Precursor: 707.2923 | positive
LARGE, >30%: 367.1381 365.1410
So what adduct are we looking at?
[2M+Na]+
Neutral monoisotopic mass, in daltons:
342.1510
State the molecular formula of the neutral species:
C17H24ClFN2O2
What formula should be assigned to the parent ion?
C34H48Cl2F2N4NaO4+
Instrument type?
Bruker timsTOF Pro 2
CE:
40 eV
Collision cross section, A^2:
256.6
